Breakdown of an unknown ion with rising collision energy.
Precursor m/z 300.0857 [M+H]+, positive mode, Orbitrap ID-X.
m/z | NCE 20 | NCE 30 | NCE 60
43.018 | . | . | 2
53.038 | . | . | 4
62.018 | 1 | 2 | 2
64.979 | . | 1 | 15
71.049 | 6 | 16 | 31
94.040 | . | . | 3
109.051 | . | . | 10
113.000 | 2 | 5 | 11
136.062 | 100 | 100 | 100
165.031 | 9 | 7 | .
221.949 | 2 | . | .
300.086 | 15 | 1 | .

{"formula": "C10H14N5O4P", "smiles": "C(OC1(Cn2cnc3cnc(N)nc32)CC1)P(=O)(O)O", "name": "Besifovir"}
